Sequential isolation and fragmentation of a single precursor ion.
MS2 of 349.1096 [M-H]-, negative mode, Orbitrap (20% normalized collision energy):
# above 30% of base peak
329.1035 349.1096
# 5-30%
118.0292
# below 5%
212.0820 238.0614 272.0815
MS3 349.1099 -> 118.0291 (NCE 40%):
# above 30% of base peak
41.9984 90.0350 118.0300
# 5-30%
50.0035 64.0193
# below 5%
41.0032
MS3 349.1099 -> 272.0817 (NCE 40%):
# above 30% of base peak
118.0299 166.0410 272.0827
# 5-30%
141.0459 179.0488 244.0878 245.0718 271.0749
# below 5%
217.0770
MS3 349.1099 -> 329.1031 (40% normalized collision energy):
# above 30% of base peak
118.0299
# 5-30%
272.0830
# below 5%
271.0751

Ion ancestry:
C19H14FN4O2- -(C12H10FN3O)-> C7H4NO-
C19H14FN4O2- -(FH)-> C19H13N4O2-
formula	C19H15FN4O2
smiles	Cc1nnc(-c2ccc3ccn(CC(=O)Nc4ccccc4F)c3c2)o1
